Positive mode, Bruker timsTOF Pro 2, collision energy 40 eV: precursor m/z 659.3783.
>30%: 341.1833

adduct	[2M+Na]+
formula	C18H26N2O3
